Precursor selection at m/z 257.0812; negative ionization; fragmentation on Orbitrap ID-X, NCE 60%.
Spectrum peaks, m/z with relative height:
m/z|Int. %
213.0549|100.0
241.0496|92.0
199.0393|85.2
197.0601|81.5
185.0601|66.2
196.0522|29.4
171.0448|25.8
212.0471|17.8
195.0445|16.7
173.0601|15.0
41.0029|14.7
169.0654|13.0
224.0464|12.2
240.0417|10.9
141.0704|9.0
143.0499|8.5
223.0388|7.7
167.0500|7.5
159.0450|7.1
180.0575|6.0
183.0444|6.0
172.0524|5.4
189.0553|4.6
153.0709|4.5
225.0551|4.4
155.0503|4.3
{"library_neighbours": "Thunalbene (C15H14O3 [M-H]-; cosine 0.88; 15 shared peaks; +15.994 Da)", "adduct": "[M-H]-", "formula": "C15H14O4", "np_class": "Shikimates and Phenylpropanoids > Stilbenoids", "name": "Isorhapontigenin", "smiles": "COc1cc(C=Cc2cc(O)cc(O)c2)ccc1O", "reported_from": "Picea glauca, Gnetum parvifolium and others"}
